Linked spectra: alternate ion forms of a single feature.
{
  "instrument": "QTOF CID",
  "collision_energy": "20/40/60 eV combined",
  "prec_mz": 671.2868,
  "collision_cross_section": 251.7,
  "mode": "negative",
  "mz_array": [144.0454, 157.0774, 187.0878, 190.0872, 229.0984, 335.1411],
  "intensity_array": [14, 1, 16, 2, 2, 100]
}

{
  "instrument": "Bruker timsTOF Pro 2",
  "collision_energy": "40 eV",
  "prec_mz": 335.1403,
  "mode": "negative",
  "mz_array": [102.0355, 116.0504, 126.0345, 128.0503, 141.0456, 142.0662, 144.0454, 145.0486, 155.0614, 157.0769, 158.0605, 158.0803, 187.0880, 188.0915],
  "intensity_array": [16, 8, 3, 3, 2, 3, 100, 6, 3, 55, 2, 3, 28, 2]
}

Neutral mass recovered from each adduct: 336.1470 from 671.2868 as [2M-H]-; 336.1476 from 335.1403 as [M-H]-.
{"formula": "C20H20N2O3", "fragments": "from the [M-H]- precursor, 187.0880 C11H11N2O-, 157.0769 C10H9N2-, 144.0454 C9H6NO-, 116.0504 C8H6N-, 102.0355 C7H4N-", "name": "3-{4-[3-(4-hydroxyphenyl)propanoyl]morpholin-2-yl}benzonitrile", "smiles": "N#Cc1cccc(C2CN(C(=O)CCc3ccc(O)cc3)CCO2)c1"}
